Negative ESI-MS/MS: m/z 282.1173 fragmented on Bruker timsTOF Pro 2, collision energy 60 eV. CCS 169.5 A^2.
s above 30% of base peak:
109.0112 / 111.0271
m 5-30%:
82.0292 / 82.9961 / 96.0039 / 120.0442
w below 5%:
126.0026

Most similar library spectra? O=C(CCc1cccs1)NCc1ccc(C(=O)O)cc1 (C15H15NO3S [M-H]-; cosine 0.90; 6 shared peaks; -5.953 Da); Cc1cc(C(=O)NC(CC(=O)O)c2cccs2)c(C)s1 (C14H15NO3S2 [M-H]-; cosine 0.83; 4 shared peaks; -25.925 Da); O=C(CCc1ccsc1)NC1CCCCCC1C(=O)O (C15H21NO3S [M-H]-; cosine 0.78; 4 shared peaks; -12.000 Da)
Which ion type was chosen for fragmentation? [M-H]-
Empirical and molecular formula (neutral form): C14H21NO3S
Formula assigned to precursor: C14H20NO3S-
Peak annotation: 111.0271 C6H7S-; 109.0112 C6H5S-; 82.0292 C4H4NO-
From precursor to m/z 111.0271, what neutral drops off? C8H13NO3
Q: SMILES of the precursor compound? CC(C)(NC(=O)CCc1cccs1)C(C)(C)C(=O)O
